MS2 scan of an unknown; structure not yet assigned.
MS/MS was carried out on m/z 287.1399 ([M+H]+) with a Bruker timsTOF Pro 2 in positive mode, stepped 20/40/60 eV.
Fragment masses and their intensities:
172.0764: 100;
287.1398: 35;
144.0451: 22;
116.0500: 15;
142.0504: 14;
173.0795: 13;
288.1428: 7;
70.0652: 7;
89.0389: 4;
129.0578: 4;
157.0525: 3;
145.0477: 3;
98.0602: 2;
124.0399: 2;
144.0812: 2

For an [M+H]+ ion, the uncharged species has mass 287.1399 - 1.0073 = 286.1326 Da.
My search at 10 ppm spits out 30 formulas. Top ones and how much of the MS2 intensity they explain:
C7H20FN6O3P +2.7 ppm, 81%
C16H18N2O3 +3.1 ppm, 88%
C7H23N6O2PS -5.1 ppm, 77%
C10H19N6O2P +6.7 ppm, 77%
C9H15FN8O2 +8.5 ppm, 78%
Result: C16H18N2O3 explains the most MS/MS signal at +3.1 ppm, RDBE 9.
What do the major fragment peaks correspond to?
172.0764 C11H10NO+, loss of C5H9NO2
144.0451 C9H6NO+, loss of C7H13NO2
142.0504 C6H8NO3+, loss of C10H11N
116.0500 C8H6N+, loss of C8H13NO3
70.0652 C4H8N+, loss of C12H11NO3; pyrrolinium (proline/pyrrolidine immonium)
Explained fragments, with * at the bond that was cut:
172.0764 *C(=O)c1cn(CC)c2ccccc12
144.0451 *C(=O)c1cn(*)c2ccccc12
142.0504 *C(=O)N1CCC(C(=O)O)C1
116.0500 *c1cn(*)c2ccccc12
On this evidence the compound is 1-(1-ethyl-1H-indole-3-carbonyl)pyrrolidine-3-carboxylic acid (C16H18N2O3), SMILES CCn1cc(C(=O)N2CCC(C(=O)O)C2)c2ccccc21.
